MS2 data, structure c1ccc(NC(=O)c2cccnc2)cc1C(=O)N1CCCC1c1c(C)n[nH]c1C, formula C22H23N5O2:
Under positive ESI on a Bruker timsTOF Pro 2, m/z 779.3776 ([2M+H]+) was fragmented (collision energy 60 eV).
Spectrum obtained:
- small, 0-5%: 226.061
- medium, 5-30%: 226.098 [C13H12N3O+]	294.124 [C17H16N3O2+]	294.127
- large, 30-100%: 225.068 [C13H9N2O2+]
